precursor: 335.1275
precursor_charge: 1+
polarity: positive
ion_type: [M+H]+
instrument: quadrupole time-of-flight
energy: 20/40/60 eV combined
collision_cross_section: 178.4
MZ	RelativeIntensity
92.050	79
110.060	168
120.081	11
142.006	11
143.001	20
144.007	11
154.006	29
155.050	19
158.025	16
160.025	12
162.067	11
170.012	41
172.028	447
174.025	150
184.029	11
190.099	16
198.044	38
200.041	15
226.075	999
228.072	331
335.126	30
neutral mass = 334.1197
precursor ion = C16H20ClN4O2+
fragments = 226.075 C10H13ClN3O+; 198.044 C8H9ClN3O+; 172.028 C6H7ClN3O+; 170.012 C6H5ClN3O+; 110.060 C6H8NO+; 92.050 C6H6N+
formula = C16H19ClN4O2
rdbe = 9
groups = aniline nitrogen; pyridine; piperidine; aryl chloride
smiles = Cc1cccc(OC2CCN(c3cnn(C)c(=O)c3Cl)CC2)n1
